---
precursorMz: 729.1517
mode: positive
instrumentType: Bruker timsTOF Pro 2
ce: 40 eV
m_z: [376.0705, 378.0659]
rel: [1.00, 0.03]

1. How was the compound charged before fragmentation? [2M+Na]+
2. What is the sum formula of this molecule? C15H17Cl2N5O
3. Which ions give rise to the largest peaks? 376.0705 C15H17Cl2N5NaO+
4. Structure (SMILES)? Cc1nc(C(=O)N2CCNCC2C)nn1-c1c(Cl)cccc1Cl
